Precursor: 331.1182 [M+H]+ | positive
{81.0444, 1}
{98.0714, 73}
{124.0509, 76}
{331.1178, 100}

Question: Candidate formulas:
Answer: C9H20FN4O6P (+1.4 ppm), C14H14F4N4O (+1.7 ppm), C11H15F5N4O2 (-1.8 ppm), C12H23ClO8 (+8.4 ppm), C11H18F4N4OS (-8.5 ppm); 70 CHNOPSFCl formulas within 10 ppm
Question: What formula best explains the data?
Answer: C14H14F4N4O
Question: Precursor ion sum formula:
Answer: C14H15F4N4O+
Question: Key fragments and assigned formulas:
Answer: 124.0509 C5H6N3O+, 98.0714 C4H8N3+
Question: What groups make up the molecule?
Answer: urea; benzene ring; pyrazole; trifluoromethyl; aryl fluoride
Question: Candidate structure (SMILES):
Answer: c1cc(F)ccc1C(C)(NC(=O)Nc1ccnn1C)C(F)(F)F
Question: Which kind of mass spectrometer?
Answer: Bruker timsTOF Pro 2
Question: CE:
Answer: 20 eV
Question: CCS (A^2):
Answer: 167.0
